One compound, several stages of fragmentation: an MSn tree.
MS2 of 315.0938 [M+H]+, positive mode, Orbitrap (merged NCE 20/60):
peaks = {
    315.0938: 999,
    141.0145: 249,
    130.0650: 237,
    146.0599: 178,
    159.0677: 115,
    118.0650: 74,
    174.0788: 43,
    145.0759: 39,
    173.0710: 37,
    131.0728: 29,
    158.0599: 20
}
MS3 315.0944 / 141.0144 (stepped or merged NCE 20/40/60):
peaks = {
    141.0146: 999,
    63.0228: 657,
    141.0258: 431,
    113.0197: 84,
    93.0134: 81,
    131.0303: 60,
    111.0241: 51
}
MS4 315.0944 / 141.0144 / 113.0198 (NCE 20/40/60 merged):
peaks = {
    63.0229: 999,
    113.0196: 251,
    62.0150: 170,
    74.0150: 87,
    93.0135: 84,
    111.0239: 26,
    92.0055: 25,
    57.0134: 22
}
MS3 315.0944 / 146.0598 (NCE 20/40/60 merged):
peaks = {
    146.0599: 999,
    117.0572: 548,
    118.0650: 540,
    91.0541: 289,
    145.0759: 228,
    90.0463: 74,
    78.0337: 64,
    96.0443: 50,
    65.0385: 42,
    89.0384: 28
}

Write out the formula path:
C17H13F2N2O2+, minus C10H10N2O gives C7H3F2O+, minus CO gives C6H3F2+
C17H13F2N2O2+, minus C8H5F2NO gives C9H8NO+
FORMULA: C17H12F2N2O2
SMILES: O=C(NCc1ccnc(-c2ccco2)c1)c1c(F)cccc1F
